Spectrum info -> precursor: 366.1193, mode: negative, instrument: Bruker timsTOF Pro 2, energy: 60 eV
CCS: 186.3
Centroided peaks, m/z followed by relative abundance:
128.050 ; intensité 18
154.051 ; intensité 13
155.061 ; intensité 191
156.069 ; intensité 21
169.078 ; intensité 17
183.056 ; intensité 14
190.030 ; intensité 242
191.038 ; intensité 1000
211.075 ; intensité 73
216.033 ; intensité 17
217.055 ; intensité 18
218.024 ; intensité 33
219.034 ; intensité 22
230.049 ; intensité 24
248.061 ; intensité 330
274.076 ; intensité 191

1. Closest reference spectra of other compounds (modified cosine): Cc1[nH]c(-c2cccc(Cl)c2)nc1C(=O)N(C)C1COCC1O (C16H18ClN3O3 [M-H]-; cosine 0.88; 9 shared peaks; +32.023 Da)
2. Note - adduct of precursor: [M-H]-
3. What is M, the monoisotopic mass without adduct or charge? 367.1263
4. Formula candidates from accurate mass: C18H20ClF2N3O (+0.8 ppm), C14H25NO8S (-9.6 ppm), C15H24Cl2FN3O2 (+9.8 ppm); 91 CHNOPSFCl formulas within 10 ppm
5. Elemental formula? C18H20ClF2N3O
6. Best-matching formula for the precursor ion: C18H19ClF2N3O-
7. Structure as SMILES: Cc1[nH]c(-c2cccc(Cl)c2)nc1C(=O)N(C)C1CCC(F)(F)CC1
